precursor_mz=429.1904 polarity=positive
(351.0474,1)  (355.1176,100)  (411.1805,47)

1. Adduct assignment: [M+H]+
2. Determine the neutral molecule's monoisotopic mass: 428.1835
3. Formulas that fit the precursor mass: C22H30F2O4S (-0.4 ppm), C24H28O7 (-0.9 ppm), C21H28F3N2O2P (-2.2 ppm), C25H32O2S2 (-2.9 ppm), C18H34Cl2N2O5 (-3.2 ppm); 77 CHNOPSFCl formulas within 5 ppm
4. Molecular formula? C24H28O7
5. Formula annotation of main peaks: 411.1805 C24H27O6+, 355.1176 C20H19O6+
6. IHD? 11
7. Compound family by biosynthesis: Shikimates and Phenylpropanoids / Xanthones / Plant xanthones
8. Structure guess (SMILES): COc1c(O)cc2oc3cc(O)c(CC=C(C)C)c(O)c3c(=O)c2c1CCC(C)(C)O
9. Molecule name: Garcinone d
10. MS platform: Orbitrap ID-X
11. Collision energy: 15% (normalized)
